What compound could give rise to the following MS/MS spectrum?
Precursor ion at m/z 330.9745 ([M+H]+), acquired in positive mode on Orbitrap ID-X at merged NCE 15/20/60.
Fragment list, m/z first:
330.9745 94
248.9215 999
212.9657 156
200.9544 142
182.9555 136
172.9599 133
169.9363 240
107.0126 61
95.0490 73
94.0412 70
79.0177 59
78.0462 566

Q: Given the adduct [M+H]+, what is the neutral mass? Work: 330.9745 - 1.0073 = 329.9672 Da.
Elemental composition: C11H11BrN2O3S, -0.5 ppm, RDBE 7.
Can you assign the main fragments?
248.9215 C7H6BrO3S+, loss of C4H6N2
172.9599 C6H6BrO+, loss of C5H6N2O2S
169.9363 C6H3BrO+, loss of C5H9N2O2S
78.0462 C6H6+, loss of C5H6BrN2O3S
For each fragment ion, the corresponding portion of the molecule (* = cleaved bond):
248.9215 *S(=O)(=O)c1ccc(Br)c(OC)c1
172.9599 *Oc1cc(*)ccc1Br
169.9363 *Oc1cc(*)ccc1Br
Formula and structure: C11H11BrN2O3S; Cc1ccn(S(=O)(=O)c2ccc(Br)c(OC)c2)n1
